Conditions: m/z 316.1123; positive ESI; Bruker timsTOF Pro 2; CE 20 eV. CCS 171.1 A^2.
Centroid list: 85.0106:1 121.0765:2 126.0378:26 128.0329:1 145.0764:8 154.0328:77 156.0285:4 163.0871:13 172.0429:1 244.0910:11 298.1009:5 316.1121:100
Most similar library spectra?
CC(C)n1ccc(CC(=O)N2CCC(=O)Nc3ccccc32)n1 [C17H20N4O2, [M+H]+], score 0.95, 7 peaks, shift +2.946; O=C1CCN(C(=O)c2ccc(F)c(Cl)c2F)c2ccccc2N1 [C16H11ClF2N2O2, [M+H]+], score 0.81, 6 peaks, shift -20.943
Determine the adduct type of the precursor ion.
[M+H]+
Candidate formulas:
C11H12F3N7O (-1.6 ppm), C16H17N3O2S (+2.8 ppm), C18H15F2NO2 (-6.5 ppm), C9H17F3N5O2P (-6.9 ppm); 49 CHNOPSFCl formulas within 10 ppm
Formula:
C16H17N3O2S
Major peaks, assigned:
298.1009 C16H16N3OS+, 244.0910 C13H14N3S+, 163.0871 C9H11N2O+, 154.0328 C7H8NOS+, 145.0764 C9H9N2+, 126.0378 C6H8NS+
Which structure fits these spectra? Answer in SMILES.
Cc1nc(CC(=O)N2CCC(=O)Nc3ccccc32)c(C)s1
